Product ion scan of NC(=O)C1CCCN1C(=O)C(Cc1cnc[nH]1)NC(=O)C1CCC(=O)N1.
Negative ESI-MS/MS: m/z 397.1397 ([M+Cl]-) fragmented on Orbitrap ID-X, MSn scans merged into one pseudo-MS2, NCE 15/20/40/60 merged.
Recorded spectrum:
<peaks>
  41.9982 [10%] (CNO-)
  58.0295 [9%] (C2H4NO-)
  67.0298 [11%] (C3H3N2-)
  82.0295 [6%] (C4H4NO-)
  108.0563 [16%] (C5H6N3-)
  113.0717 [5%] (C5H9N2O-)
  124.0400 [30%] (C6H6NO2-)
  127.0507 [9%]
  132.0562 [19%] (C7H6N3-)
  152.0824 [6%] (C7H10N3O-)
  167.0456 [51%]
  203.0929 [18%] (C10H11N4O-)
  247.0824 [24%] (C11H11N4O3-)
  263.1139 [13%] (C12H15N4O3-)
  361.1614 [100%] (C16H21N6O4-)
  397.1380 [19%]
</peaks>
